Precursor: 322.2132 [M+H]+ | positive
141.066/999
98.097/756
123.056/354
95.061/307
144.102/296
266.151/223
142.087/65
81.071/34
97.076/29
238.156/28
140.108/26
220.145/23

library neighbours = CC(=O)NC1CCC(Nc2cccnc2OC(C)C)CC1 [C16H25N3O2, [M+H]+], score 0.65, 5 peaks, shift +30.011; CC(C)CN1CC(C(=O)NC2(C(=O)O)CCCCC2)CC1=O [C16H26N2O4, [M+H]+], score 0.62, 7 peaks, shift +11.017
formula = C17H27N3O3
rdbe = 6
smiles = CC1CCCC(C(=O)OC(C)(C)C)N1C(=O)Cc1ccnn1C
name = rac-tert-butyl (2R,6R)-6-methyl-1-[2-(1-methyl-1H-pyrazol-5-yl)acetyl]piperidine-2-carboxylate
instrument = Bruker timsTOF Pro 2
collision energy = 40 eV
ccs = 181.1
